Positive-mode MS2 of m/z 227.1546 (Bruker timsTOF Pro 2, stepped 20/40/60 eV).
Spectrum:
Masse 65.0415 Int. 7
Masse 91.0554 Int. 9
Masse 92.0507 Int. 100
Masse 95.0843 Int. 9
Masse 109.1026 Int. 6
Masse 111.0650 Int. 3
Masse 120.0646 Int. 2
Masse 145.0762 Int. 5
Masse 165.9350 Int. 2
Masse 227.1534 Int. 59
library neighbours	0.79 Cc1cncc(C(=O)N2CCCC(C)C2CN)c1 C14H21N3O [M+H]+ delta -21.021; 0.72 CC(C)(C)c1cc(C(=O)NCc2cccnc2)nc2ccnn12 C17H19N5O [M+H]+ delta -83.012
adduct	[M+H-H2O]+
candidate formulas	C15H20N2O (+1.3 ppm), C12H21FN2O2 (-3.3 ppm), C14H25ClO (-6.2 ppm), C8H17FN8 (+7.6 ppm); 6 CHNOPSFCl formulas within 10 ppm
formula	C15H20N2O
precursor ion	C15H19N2+
smiles	Cc1cccnc1NC(=O)CC1CC2CCC1C2
